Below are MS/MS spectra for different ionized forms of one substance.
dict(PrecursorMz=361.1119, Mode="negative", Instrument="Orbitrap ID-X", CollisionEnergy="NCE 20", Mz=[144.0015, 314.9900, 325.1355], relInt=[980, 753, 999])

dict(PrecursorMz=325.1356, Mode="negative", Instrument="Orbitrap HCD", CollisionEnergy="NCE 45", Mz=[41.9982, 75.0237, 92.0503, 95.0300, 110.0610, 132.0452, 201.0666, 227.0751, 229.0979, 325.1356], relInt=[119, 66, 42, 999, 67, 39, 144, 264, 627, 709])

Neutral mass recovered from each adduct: 326.1425 from 361.1119 as [M+Cl]-; 326.1429 from 325.1356 as [M-H]-.
1. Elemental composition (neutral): C19H19FN2O2
2. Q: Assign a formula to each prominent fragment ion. from the [M+Cl]- precursor, 325.1355 C19H18FN2O2-
3. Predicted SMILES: O=C(Nc1ccc(CC(=O)N2CCCC2)cc1)c1cccc(F)c1
